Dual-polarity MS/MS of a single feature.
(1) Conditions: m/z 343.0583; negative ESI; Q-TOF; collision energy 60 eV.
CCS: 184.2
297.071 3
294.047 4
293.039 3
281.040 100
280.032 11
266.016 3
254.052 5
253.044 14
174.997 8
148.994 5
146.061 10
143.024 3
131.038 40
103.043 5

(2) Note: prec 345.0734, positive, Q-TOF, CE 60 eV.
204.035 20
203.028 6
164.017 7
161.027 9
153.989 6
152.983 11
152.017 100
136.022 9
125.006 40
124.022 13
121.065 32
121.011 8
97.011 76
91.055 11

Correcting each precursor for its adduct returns 344.0656 from 343.0583 as [M-H]-; 344.0661 from 345.0734 as [M+H]+.
- Which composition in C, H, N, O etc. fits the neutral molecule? C17H16N2O2S2
- Give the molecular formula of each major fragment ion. from the [M-H]- precursor, 281.040 C15H9N2O2S-; 280.032 C15H8N2O2S-; 254.052 C14H10N2OS-; 253.044 C14H9N2OS-; 174.997 C8H3N2OS-
- Propose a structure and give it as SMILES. COc1cccc(Cc2nc3sc4c(c3c(=O)[nH]2)CCSC4)c1
- What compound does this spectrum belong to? 5-[(3-methoxyphenyl)methyl]-8,11-dithia-4,6-diazatricyclo[7.4.0.0,2,7]trideca-1(9),2(7),5-trien-3-one
